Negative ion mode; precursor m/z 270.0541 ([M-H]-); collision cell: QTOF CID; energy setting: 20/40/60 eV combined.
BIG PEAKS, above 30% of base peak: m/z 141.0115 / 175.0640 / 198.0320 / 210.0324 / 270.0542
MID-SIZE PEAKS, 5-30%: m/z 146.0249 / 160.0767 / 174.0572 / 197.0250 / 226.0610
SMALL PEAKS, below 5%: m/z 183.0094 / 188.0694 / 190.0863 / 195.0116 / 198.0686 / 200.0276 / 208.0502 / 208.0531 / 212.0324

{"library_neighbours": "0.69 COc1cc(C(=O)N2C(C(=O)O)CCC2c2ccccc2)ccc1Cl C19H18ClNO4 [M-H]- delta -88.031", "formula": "C12H14ClNO4", "groups": "carboxylic acid, amide, methoxy, benzene ring, aryl chloride", "smiles": "CCN(CC(=O)O)C(=O)c1ccc(Cl)c(OC)c1"}
